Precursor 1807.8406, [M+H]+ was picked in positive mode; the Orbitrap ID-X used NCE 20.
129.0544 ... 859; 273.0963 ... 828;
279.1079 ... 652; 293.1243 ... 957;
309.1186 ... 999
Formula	C82H134O43
Fragments	309.1186 C12H21O9+, 293.1243 C12H21O8+, 129.0544 C6H9O3+
Np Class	Terpenoids > Triterpenoids > Oleanane triterpenoids
Smiles	CC1OC(OCC2OC(OC3C(CO)OC(OC4COC(OC5C(O)C(C)OC(OC6C(OC7CCC8(C)C(CCC9(C)C8CC=C8C%10CC(C)(C)CCC%10(C(=O)OC%10OC(COC%11OC(CO)C(OC%12OC(C)C(O)C(O)C%12O)C(O)C%11O)C(O)C(O)C%10O)CCC89C)C7(C)C)OCC(O)C6O)C5O)C(O)C4O)C(O)C3O)C(O)C(O)C2O)C(O)C(O)C1O
Name	Clematichinenoside AR
